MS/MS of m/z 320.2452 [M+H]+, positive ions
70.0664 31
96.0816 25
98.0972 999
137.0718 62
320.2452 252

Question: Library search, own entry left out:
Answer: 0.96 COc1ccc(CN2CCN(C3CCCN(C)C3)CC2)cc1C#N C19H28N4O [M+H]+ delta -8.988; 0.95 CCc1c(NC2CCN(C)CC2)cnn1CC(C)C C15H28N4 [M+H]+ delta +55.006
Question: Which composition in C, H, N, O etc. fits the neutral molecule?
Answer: C17H29N5O
Question: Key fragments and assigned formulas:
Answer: 137.0718 C7H9N2O+, 98.0972 C6H12N+, 70.0664 C4H8N+
Question: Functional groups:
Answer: methoxy, tertiary amine, piperidine, piperazine, pyrimidine
Question: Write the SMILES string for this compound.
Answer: COc1ncc(CN2CCN(C3CCCN(C)C3)CC2)c(C)n1
Question: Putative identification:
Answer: 2-methoxy-4-methyl-5-{[4-(1-methylpiperidin-3-yl)piperazin-1-yl]methyl}pyrimidine
Question: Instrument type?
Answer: Bruker timsTOF Pro 2
Question: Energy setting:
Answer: 20/40/60 eV combined
Question: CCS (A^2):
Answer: 185.5
